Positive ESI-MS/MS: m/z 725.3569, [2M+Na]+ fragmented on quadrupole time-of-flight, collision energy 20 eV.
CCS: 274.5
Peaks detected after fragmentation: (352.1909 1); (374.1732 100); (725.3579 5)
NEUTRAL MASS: 351.1834
FORMULA: C22H25NO3
FRAGMENTS: 374.1732 C22H25NNaO3+
